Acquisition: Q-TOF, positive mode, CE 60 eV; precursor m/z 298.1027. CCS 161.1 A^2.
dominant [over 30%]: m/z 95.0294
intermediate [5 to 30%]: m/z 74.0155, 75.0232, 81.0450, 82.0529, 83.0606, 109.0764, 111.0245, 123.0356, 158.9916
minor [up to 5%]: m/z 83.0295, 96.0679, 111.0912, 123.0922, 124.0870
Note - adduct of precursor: [M+H]+
What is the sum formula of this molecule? C13H16FN3O2S
Which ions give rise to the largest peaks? 158.9916 C6H4FO2S+, 109.0764 C6H9N2+, 95.0294 C6H4F+, 83.0606 C4H7N2+, 82.0529 C4H6N2+, 81.0450 C4H5N2+, 75.0232 C6H3+
Proposed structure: Cc1nccn1CCCNS(=O)(=O)c1ccccc1F
